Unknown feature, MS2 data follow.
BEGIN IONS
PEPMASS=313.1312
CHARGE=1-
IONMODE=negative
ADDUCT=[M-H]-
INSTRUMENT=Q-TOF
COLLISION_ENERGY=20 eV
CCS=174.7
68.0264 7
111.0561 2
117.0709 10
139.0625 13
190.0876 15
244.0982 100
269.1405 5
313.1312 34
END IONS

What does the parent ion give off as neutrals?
CO2 (carbon dioxide) to 269.1405
Which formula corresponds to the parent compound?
C16H18N4O3
Any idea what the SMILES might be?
O=C(O)C1CN(C(=O)CCn2ccnn2)CC1c1ccccc1
Compound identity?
rac-(3R,4S)-4-phenyl-1-[3-(1H-1,2,3-triazol-1-yl)propanoyl]pyrrolidine-3-carboxylic acid
